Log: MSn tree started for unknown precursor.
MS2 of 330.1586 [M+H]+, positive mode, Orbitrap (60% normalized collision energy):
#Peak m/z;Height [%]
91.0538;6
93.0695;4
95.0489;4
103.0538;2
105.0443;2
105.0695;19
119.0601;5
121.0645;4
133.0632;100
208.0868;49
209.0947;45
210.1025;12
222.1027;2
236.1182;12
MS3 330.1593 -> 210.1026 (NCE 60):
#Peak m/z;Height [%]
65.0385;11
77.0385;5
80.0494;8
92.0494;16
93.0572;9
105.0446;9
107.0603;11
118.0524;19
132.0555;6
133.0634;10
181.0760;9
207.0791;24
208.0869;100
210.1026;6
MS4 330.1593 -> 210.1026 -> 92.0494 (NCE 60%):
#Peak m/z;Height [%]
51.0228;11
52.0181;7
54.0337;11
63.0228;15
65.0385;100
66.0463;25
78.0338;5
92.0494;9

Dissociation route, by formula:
C21H20N3O+ -(C8H8O)-> C13H12N3+ -(C7H6N2)-> C6H6N+
- Suggest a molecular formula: C21H19N3O
- Give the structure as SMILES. c1ccc(Nc2nc3ccccc3n2CCOc2ccccc2)cc1
